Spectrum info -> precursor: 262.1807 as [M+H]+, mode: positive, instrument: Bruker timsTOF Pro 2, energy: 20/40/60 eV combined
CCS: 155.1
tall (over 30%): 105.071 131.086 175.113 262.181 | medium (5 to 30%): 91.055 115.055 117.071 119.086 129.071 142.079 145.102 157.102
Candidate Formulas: C16H23NO2 (+2.1 ppm), C13H24FNO3 (-2.3 ppm), C11H24ClN5 (+5.4 ppm), C9H20FN7O (+8.0 ppm); 5 CHNOPSFCl formulas within 10 ppm
Formula: C16H23NO2
Fragments: 175.113 C12H15O+; 131.086 C10H11+; 105.071 C8H9+
Smiles: Cc1ccccc1C1(C(=O)NC(C)C)CCOCC1
Name: 4-(2-methylphenyl)-N-(propan-2-yl)oxane-4-carboxamide
